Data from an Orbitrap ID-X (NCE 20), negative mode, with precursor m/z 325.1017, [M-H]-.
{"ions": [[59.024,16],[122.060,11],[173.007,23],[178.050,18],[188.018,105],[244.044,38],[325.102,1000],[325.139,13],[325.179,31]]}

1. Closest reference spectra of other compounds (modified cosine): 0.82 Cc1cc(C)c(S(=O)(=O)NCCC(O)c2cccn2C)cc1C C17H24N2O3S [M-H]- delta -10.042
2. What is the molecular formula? C15H19FN2O3S
3. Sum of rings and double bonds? 7
4. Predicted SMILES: Cc1cc(S(=O)(=O)NCCC(O)c2cccn2C)ccc1F
